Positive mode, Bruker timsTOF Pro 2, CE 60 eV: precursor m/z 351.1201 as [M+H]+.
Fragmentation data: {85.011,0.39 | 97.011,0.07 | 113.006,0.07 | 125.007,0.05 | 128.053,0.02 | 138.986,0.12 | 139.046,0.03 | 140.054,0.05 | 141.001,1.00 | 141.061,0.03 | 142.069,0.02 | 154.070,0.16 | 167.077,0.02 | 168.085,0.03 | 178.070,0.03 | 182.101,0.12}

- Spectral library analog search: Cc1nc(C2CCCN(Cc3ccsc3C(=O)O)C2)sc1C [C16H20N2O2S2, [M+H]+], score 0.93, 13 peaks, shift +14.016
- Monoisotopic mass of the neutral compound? 350.1123
- Candidate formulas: C17H22N2O2S2 (+1.6 ppm), C14H18ClF3N4O (+2.0 ppm), C16H18N2O7 (+4.1 ppm); 102 CHNOPSFCl formulas within 10 ppm
- Assigned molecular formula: C17H22N2O2S2
- Mass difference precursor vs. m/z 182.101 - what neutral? C7H7NO2S
- Structure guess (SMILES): CC(C)c1csc(C2CCCN(Cc3ccsc3C(=O)O)C2)n1
